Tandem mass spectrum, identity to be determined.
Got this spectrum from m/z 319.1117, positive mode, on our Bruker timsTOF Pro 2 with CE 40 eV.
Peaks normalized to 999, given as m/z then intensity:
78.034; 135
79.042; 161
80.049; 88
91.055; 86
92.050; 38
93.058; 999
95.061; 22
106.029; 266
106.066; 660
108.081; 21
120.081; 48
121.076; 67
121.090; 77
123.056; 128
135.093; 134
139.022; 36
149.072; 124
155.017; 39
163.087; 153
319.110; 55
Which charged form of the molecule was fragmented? [M+H]+
Top-ranked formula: C16H18N2O3S
Predicted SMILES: Cc1ccc(S(=O)(=O)CC(C)NC(=O)c2ccncc2)cc1
